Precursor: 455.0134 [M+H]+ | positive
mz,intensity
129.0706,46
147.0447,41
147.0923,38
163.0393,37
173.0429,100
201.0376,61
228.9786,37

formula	C18H15ClN2O6S2
class	Organoheterocyclic compounds / Benzodioxoles
groups	ketone; sulfonamide; benzene ring; thiophene; aryl chloride
smiles	Cc1cc2c(cc1CC(=O)c1sccc1S(=O)(=O)Nc1onc(C)c1Cl)OCO2
name	Sitaxsentan
instrument	Orbitrap ID-X
collision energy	NCE 60%
